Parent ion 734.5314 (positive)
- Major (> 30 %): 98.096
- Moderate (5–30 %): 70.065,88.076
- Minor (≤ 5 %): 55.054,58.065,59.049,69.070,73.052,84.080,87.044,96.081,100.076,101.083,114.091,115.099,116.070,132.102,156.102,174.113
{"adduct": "[M+H]+", "formula": "C41H71N3O8", "fragments": "116.070 C5H10NO2+, 98.096 C6H12N+, 88.076 C4H10NO+, 73.052 C3H7NO+, 70.065 C4H8N+, 58.065 C3H8N+", "rdbe": "8", "class": "Organooxygen compounds", "name": "Tildipirosin", "smiles": "CCC1OC(=O)CC(O)C(C)C(OC2OC(C)C(O)C(N(C)C)C2O)C(CCN2CCCCC2)CC(C)C(=O)C=CC(C)=CC1CN1CCCCC1", "instrument": "Orbitrap ID-X", "collision_energy": "NCE 60"}
